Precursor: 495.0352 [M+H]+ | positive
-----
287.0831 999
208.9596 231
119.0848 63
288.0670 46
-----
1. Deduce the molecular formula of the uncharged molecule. C24H16BrFN2O4
2. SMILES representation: O=C(O)Cc1ccc2oc(-c3ccc(NC(=O)C=Cc4ccc(Br)cc4)c(F)c3)nc2c1
3. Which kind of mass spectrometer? Orbitrap ID-X
4. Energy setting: 45% (normalized)
